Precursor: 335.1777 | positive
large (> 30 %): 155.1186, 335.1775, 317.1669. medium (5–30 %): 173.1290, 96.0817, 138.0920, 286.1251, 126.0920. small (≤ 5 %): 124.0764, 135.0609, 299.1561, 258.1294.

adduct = [M+H]+
formula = C18H23FN2O3
fragments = 317.1669 C18H22FN2O2+, 173.1290 C8H17N2O2+, 155.1186 C8H15N2O+
smiles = CNC(=O)CC1(O)CCCN(C(=O)CC=Cc2ccc(F)cc2)C1
instrument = Bruker timsTOF Pro 2
collision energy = 20 eV
ccs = 182.1
